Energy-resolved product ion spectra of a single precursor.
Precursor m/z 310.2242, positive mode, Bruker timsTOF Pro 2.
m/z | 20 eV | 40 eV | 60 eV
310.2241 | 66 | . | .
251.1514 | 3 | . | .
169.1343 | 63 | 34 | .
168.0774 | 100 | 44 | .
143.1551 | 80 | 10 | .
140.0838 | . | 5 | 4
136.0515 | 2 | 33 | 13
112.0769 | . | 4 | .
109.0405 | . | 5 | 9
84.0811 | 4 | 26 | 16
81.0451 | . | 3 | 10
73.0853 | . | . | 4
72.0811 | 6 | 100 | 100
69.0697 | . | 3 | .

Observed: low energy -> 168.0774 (C7H10N3O2+) base peak; high energy -> 72.0811 (C4H10N+) base peak.
PRECURSOR_TYPE:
[M+H]+
Peak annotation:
169.1343 C9H17N2O+, 168.0774 C7H10N3O2+, 143.1551 C8H19N2+, 136.0515 C6H6N3O+, 84.0811 C5H10N+, 81.0451 C4H5N2+, 72.0811 C4H10N+
What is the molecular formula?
C15H27N5O2
Tentative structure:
CCN(C)CC1CCN(C(=O)Nc2cnn(CCOC)c2)C1
Compound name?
3-{[ethyl(methyl)amino]methyl}-N-[1-(2-methoxyethyl)-1H-pyrazol-4-yl]pyrrolidine-1-carboxamide
